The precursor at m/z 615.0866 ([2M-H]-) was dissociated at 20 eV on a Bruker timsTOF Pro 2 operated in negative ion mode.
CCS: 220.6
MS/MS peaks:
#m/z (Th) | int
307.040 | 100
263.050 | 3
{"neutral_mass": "308.0467", "formula": "C13H12N2O5S", "fragments": "263.050 C12H11N2O3S-", "smiles": "Cn1cccc(NS(=O)(=O)c2ccc(C(=O)O)cc2)c1=O"}
